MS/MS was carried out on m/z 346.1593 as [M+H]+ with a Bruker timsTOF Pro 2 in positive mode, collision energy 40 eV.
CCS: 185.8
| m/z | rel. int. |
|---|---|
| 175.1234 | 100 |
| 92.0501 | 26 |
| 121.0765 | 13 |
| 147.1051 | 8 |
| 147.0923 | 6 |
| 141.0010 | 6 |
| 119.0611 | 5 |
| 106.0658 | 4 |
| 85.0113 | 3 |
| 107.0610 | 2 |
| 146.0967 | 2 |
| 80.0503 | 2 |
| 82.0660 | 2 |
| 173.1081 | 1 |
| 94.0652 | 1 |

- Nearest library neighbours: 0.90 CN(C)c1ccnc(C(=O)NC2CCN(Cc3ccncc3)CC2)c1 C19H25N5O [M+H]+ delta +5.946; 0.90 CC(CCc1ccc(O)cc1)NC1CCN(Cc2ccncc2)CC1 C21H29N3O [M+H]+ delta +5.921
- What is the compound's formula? C18H23N3O2S
- Best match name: N-methyl-5-(methylsulfanyl)-N-{1-[(pyridin-4-yl)methyl]piperidin-4-yl}furan-2-carboxamide
- Connectivity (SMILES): N(C)(C(=O)c1ccc(SC)o1)C1CCN(Cc2ccncc2)CC1
